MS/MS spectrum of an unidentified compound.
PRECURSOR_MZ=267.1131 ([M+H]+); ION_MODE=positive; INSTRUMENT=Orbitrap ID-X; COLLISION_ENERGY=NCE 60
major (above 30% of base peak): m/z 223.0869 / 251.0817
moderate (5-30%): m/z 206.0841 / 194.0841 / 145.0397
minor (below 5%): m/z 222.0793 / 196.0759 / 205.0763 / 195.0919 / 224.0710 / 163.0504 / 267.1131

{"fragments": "251.0817 C15H11N2O2+; 223.0869 C14H11N2O+; 222.0793 C14H10N2O+; 206.0841 C14H10N2+; 205.0763 C14H9N2+; 195.0919 C13H11N2+; 194.0841 C13H10N2+; 145.0397 C8H5N2O+", "formula": "C16H14N2O2", "rdbe": "11", "class": "Organoheterocyclic compounds > Diazanaphthalenes > Benzodiazines", "groups": "methoxy; benzene ring", "smiles": "COc1cc2ncc(-c3ccccc3)nc2cc1OC"}
